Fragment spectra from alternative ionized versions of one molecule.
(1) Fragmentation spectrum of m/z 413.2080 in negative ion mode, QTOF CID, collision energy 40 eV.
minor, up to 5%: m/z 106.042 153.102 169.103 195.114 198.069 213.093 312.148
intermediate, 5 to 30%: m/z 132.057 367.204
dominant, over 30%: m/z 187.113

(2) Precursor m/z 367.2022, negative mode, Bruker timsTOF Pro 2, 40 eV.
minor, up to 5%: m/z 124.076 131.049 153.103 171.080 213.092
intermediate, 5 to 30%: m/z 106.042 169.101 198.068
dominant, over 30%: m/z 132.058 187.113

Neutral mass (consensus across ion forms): 368.2098 from 413.2080 as [M+HCOO]-; 368.2095 from 367.2022 as [M-H]-
formula: C22H28N2O3
fragments: from the [M+HCOO]- precursor, 367.204 C22H27N2O3-; 312.148 C18H20N2O3-; 198.069 C13H10O2-; 187.113 C13H15O-; 132.057 C9H8O-
smiles: Cc1noc(C)c1C(C)CNC(=O)C1CC12CC(C)(C)Oc1ccccc12
